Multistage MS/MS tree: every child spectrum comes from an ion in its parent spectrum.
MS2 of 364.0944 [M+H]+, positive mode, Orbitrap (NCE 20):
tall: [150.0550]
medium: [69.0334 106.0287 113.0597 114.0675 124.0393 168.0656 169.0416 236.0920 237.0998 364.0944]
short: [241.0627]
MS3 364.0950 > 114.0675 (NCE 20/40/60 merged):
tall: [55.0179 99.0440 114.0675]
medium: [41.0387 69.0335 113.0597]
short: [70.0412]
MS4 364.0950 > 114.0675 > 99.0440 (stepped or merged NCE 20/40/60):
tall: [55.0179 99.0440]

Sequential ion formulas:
C18H19ClNO5+ -(C12H9ClNO3)-> C6H10O2+ -(CH3)-> C5H7O2+
1. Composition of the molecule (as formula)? C18H18ClNO5
2. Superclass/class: Phenoxyacetic acid derivatives
3. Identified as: Etofibrate
4. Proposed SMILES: CC(C)(Oc1ccc(Cl)cc1)C(=O)OCCOC(=O)c1cccnc1
